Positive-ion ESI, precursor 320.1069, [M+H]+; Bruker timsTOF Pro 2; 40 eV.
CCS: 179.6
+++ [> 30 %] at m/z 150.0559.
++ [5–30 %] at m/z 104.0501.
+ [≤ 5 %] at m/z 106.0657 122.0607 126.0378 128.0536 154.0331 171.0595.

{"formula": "C15H17N3O3S", "groups": "carboxylic acid, amide, pyridine, thiazole", "smiles": "CCc1nc(C)c(C(=O)NC(Cc2ccncc2)C(=O)O)s1"}
